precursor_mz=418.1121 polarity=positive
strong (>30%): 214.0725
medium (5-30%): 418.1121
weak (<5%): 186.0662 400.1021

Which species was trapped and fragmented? [M+H]+. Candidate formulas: C19H14F3N5O3 (-0.1 ppm), C12H21ClFN5O8 (-3.5 ppm), C18H19ClF3N3O3 (-4.5 ppm); 102 CHNOPSFCl formulas within 5 ppm. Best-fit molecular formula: C19H14F3N5O3. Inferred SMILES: c1ccccc1-n1nnc2c(=O)n(CC(O)c3ccc(OC(F)(F)F)cc3)cnc21. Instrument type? Orbitrap ID-X. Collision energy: NCE 20.
